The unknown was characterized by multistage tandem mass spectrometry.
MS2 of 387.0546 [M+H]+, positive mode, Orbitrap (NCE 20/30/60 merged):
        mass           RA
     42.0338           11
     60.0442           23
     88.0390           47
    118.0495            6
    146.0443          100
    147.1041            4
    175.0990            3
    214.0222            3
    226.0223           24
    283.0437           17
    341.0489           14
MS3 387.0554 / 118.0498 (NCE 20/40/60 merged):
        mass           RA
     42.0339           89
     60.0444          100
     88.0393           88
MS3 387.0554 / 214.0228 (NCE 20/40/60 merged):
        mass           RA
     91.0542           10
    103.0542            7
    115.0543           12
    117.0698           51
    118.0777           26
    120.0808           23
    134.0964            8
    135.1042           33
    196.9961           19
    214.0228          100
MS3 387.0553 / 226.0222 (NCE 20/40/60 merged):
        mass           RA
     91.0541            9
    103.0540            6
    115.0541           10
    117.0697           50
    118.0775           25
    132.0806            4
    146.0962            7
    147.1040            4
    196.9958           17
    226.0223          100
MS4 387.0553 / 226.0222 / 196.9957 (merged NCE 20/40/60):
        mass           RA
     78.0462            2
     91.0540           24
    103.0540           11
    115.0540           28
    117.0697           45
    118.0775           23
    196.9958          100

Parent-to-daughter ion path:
C15H20BrN2O5+, minus C11H12BrNO2 gives C4H8NO3+
C15H20BrN2O5+, minus C6H7NO5 gives C9H13BrN+
C15H20BrN2O5+, minus C5H7NO5 gives C10H13BrN+, minus CH3N gives C9H10Br+
What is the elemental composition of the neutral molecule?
C15H19BrN2O5
Give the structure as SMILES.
Cc1cc(C)c(NC(=O)CN(CC(=O)O)CC(=O)O)c(C)c1Br
Name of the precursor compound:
Mebrofenin
